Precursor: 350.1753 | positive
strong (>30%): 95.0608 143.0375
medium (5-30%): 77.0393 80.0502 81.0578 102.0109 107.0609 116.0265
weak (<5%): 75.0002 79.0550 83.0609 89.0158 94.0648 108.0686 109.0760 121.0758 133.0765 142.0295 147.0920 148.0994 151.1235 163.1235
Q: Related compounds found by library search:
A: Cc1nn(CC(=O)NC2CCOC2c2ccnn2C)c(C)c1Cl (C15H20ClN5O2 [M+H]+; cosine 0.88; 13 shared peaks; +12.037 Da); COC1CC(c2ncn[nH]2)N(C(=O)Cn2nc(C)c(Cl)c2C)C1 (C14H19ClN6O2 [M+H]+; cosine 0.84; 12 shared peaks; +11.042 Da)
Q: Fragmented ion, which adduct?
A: [M+H]+
Q: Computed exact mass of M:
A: 349.1669
Q: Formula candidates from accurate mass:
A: C15H29ClN3O2P (-1.6 ppm), C17H24ClN5O (+3.1 ppm), C15H28NO6P (+7.4 ppm), C17H29F2NS2 (-8.4 ppm), C17H21F2N5O (-9.7 ppm); 46 CHNOPSFCl formulas within 10 ppm
Q: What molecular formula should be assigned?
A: C17H24ClN5O
Q: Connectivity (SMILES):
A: Cc1nn(CC(=O)N2CC(c3cnn(C)c3)C(C)(C)C2)c(C)c1Cl
Q: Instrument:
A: Bruker timsTOF Pro 2
Q: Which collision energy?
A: 60 eV
Q: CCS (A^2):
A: 191.0
